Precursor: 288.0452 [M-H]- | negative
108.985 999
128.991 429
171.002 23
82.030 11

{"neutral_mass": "289.0517", "formula": "C12H13ClFNO4", "name": "2-[(4-chloro-3-fluorophenyl)formamido]-3-methoxy-2-methylpropanoic acid", "smiles": "COCC(C)(NC(=O)c1ccc(Cl)c(F)c1)C(=O)O", "instrument": "Bruker timsTOF Pro 2", "collision_energy": "60 eV"}
